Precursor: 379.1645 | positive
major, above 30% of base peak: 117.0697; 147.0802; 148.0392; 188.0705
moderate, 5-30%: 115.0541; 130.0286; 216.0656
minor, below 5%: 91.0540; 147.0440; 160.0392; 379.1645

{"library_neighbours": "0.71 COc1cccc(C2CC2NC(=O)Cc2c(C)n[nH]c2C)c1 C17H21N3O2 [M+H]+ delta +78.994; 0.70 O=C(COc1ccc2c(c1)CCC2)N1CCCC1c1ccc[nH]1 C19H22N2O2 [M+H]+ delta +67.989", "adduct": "[M+H]+", "neutral_mass": "378.1580", "formula": "C22H22N2O4", "fragments": "188.0705 C11H10NO2+, 148.0392 C8H6NO2+, 147.0802 C10H11O+, 130.0286 C8H4NO+, 117.0697 C9H9+", "diagnostic_ions": "91.0540 = benzyl/tropylium", "smiles": "CC(C)(C(=O)NCc1cccc2c1CCOC2)N1C(=O)c2ccccc2C1=O", "instrument": "Orbitrap ID-X", "collision_energy": "stepped or merged NCE 15/20/60"}
